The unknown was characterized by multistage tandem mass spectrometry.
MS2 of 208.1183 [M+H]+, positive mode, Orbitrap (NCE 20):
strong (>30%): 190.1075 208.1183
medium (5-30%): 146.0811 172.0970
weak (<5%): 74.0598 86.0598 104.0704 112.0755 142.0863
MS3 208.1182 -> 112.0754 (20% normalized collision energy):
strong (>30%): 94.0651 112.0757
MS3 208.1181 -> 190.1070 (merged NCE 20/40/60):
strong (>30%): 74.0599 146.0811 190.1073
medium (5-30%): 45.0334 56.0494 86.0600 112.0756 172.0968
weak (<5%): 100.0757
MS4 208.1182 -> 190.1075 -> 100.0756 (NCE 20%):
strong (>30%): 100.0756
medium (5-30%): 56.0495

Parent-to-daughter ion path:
C8H18NO5+ -(C2H8O4)-> C6H10NO+
C8H18NO5+ -(H2O)-> C8H16NO4+ -(C3H6O3)-> C5H10NO+
{"formula": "C8H17NO5", "name": "Miglitol", "smiles": "OCCN1CC(O)C(O)C(O)C1CO", "reported_from": "Hintonia latiflora"}
